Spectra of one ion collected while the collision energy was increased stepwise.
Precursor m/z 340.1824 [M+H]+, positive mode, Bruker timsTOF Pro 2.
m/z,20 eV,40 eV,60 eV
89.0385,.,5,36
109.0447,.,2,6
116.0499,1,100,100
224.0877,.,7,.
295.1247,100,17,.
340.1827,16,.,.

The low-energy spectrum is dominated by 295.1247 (C18H16FN2O+), the high-energy spectrum by 116.0499 (C8H6N+).
Molecular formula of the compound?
C20H22FN3O
Report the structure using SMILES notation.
CN(C)CCN(Cc1cccc(C#N)c1)C(=O)Cc1cccc(F)c1
